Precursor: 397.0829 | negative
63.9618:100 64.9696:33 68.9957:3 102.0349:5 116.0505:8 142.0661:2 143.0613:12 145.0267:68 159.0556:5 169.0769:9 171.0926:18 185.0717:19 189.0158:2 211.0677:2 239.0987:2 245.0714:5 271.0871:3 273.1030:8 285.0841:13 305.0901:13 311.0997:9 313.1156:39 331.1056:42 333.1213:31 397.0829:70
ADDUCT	[M-H]-
CANDIDATE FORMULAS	C9H24Cl2N6O5S (-1.0 ppm), C18H17F3N2O3S (-2.6 ppm), C15H19Cl2F3N4O (+3.5 ppm), C17H23N2O3PS2 (+3.5 ppm); 113 CHNOPSFCl formulas within 5 ppm
FORMULA	C18H17F3N2O3S
PRECURSOR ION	C18H16F3N2O3S-
FRAGMENTS	333.1213 C18H16F3N2O-, 331.1056 C18H14F3N2O-, 313.1156 C18H15F2N2O-, 285.0841 C16H11F2N2O-, 171.0926 C11H11N2-, 145.0267 C7H4F3-, 64.9696 HO2S-, 63.9618 O2S-
GROUPS	amide; aniline nitrogen; sulfonamide; benzene ring; trifluoromethyl
SMILES	O=C(Nc1ccc(N2CCCCS2(=O)=O)cc1)c1ccccc1C(F)(F)F
INSTRUMENT	Orbitrap ID-X, MSn scans merged into one pseudo-MS2
COLLISION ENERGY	NCE 20/30/40/60 merged
